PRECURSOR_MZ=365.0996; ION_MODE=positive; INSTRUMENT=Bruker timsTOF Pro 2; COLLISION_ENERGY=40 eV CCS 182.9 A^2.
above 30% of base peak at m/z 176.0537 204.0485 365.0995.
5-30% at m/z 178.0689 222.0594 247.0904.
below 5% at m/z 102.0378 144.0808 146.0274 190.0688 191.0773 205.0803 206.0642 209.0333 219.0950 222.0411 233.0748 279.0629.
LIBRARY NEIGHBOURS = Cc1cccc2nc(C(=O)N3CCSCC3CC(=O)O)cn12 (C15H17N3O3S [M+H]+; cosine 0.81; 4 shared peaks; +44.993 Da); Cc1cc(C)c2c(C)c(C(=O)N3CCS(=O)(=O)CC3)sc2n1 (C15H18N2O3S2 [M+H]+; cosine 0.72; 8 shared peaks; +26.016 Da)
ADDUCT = [M+H]+
CANDIDATE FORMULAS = C19H15F3O4 (+0.2 ppm), C17H20N2O3S2 (+2.2 ppm), C15H17FN6S2 (-4.6 ppm), C12H10F2N10O2 (-9.1 ppm); 138 CHNOPSFCl formulas within 10 ppm
FORMULA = C17H20N2O3S2
FRAGMENTS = 247.0904 C13H15N2OS+; 233.0748 C12H13N2OS+; 219.0950 C12H15N2S+; 205.0803 C11H13N2S+; 204.0485 C11H10NOS+; 178.0689 C10H12NS+; 176.0537 C10H10NS+
GROUPS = carboxylic acid; amide; thioether; pyridine; thiophene
SMILES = c1c(C)nc2sc(C(=O)N3CCSCC3CC(=O)O)c(C)c2c1C
